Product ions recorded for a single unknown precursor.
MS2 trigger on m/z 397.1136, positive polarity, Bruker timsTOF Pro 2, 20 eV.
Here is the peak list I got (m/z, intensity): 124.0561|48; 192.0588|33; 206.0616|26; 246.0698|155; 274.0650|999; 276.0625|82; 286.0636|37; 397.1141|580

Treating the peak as [M+H]+ leaves a neutral of 397.1136 - 1.0073 = 396.1063 Da.
194 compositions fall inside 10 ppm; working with C20H17FN4O2S (+1.8 ppm; RDBE 14).
Product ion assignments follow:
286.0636 C14H12N3O2S+, loss of C6H6FN
276.0625 C13H11FN3OS+, loss of C7H7NO
274.0650 C13H12N3O2S+, loss of C7H6FN
246.0698 C12H12N3OS+, loss of C8H6FNO
124.0561 C7H7FN+, loss of C13H11N3O2S
Fragment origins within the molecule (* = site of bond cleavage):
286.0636 *CC(CC(*)=O)C(=O)Nc1nnc(Cc2ccccc2)s1
274.0650 *C(=O)CC(*)C(=O)Nc1nnc(Cc2ccccc2)s1
124.0561 *CN(*)c1ccccc1F
Answer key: N-(5-benzyl-1,3,4-thiadiazol-2-yl)-1-(2-fluorophenyl)-5-oxopyrrolidine-3-carboxamide (C20H17FN4O2S); SMILES O=C(Nc1nnc(Cc2ccccc2)s1)C1CC(=O)N(c2ccccc2F)C1
